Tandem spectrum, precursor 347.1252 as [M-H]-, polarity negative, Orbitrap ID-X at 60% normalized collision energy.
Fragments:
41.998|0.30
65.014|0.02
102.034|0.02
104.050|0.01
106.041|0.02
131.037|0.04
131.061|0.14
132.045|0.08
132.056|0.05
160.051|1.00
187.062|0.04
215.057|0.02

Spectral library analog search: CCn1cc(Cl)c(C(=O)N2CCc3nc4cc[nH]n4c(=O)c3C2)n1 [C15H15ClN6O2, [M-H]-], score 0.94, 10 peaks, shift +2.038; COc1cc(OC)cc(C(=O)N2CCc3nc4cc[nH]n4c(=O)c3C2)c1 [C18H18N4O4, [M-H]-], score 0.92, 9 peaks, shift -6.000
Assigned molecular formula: C18H16N6O2
Count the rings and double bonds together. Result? 14
Proposed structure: c12ccccc1c(C(=O)N1CCc3nc4cc[nH]n4c(=O)c3C1)nn2C
Title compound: 7-[(1-methyl-1H-indazol-3-yl)carbonyl]-5,6,7,8-tetrahydropyrazolo[1,5-a]pyrido[4,3-d]pyrimidin-9(1H)-one
